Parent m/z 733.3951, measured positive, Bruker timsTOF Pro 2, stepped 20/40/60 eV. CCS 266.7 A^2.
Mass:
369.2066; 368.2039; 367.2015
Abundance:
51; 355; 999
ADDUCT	[2M+H]+
FORMULA	C22H26N2O3
FRAGMENTS	367.2015 C22H27N2O3+
